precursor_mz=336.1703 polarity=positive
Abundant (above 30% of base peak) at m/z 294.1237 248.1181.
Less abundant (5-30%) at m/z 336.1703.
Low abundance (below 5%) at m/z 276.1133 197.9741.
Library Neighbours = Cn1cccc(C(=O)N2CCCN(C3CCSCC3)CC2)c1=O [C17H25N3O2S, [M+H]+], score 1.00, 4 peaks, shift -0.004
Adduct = [M+H]+
Neutral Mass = 335.1634
Formula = C20H21N3O2
Fragments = 294.1237 C17H16N3O2+; 248.1181 C16H14N3+
Smiles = Cc1ccc2nc(NCC(=O)OC(C)C)nc(-c3ccccc3)c2c1
Instrument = Orbitrap ID-X
Collision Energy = NCE 30%
